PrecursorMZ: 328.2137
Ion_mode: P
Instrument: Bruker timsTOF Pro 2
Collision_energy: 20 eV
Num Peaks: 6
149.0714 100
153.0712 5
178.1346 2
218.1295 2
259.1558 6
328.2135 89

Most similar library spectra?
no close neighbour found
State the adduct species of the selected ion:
[M+H]+
Empirical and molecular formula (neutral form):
C18H25N5O
Functional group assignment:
amide, pyridine, pyrrolidine, pyrazole
Give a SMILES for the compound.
c1(C)nn(C)c(C)c1C1CCCN1C(=O)c1ccc(N(C)C)nc1
